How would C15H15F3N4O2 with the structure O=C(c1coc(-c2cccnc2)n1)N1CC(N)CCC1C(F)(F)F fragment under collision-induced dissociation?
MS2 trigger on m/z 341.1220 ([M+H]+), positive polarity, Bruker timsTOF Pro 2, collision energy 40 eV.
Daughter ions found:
90.0353 [3%]
117.0459 [51%]
145.0408 [14%]
152.0692 [16%]
173.0358 [100%]
190.0621 [4%]
191.0463 [8%]
